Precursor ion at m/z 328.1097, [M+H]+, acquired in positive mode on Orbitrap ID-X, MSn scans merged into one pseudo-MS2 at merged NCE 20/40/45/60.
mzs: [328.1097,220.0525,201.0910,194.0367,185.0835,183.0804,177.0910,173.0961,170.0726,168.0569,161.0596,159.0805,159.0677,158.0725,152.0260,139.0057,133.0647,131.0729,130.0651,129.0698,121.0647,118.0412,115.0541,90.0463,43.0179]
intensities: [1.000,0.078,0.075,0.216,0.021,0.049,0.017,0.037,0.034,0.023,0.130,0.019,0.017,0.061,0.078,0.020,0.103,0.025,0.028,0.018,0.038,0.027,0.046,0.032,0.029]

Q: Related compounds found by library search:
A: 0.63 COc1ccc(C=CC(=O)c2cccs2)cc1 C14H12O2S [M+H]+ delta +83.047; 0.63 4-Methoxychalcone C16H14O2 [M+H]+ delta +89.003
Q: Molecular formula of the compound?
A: C19H18ClNO2
Q: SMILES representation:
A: COc1ccc(C2CC(=O)C=C(Nc3ccc(Cl)cc3)C2)cc1
